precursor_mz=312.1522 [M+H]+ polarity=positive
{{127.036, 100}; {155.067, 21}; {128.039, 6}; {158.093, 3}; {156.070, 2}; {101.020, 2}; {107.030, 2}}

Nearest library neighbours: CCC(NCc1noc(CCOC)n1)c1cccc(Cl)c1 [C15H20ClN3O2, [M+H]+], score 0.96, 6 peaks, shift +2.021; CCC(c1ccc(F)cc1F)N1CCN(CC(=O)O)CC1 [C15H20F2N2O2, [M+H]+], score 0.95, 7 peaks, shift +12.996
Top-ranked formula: C15H19F2N3O2
Note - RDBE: 7
What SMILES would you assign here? c1(CNC(CC)c2ccc(F)cc2F)noc(CCOC)n1
Which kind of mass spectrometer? Bruker timsTOF Pro 2
CE: stepped 20/40/60 eV
Collision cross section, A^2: 172.1
